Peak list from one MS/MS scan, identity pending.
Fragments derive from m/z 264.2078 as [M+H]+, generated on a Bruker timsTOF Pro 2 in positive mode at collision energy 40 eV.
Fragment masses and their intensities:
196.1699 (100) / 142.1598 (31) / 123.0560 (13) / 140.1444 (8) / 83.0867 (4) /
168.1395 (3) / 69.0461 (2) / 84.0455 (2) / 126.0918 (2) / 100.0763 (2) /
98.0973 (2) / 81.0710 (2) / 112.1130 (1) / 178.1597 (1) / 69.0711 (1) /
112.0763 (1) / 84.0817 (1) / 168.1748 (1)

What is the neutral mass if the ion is [M+H]+? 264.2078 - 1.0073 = 263.2005 Da.
At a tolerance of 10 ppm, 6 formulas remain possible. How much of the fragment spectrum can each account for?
C12H26FN3O2 -1.5 ppm, 25%
C15H25N3O +2.9 ppm, 93%
C8H22FN9 +8.8 ppm, 59%
With C15H25N3O, the peak at m/z 142.1598 becomes C9H20N+; with C8H22FN9 it stays unassigned.
C15H25N3O accounts for the largest share of fragment intensity and is selected (+2.9 ppm, RDBE 5).
Candidate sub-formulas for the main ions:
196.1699 C12H22NO+, loss of C3H4N2
142.1598 C9H20N+, loss of C6H6N2O
140.1444 C9H18N+, loss of C6H8N2O
123.0560 C6H7N2O+, loss of C9H19N
83.0867 C6H11+, loss of C9H15N3O
Possible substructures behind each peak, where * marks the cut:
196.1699 *CCC(=O)N1CCCC(CCC)CC1
142.1598 *N1CCCC(CCC)CC1
140.1444 *N1CCCC(CCC)CC1
123.0560 *C(=O)CCn1cccn1
What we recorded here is 1-(4-propylazepan-1-yl)-3-(1H-pyrazol-1-yl)propan-1-one, with formula C15H25N3O and SMILES CCCC1CCCN(C(=O)CCn2cccn2)CC1.
Spatial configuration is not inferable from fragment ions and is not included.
